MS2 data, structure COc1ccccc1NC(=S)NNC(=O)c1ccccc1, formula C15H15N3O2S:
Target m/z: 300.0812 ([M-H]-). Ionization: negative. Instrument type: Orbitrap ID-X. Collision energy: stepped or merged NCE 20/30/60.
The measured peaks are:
strong (>30%): 135.0561
medium (5-30%): 300.0813 266.0934 163.0332 147.0561 132.0326 126.0112 117.0456 57.0090
weak (<5%): 251.0696 147.0676 41.9981
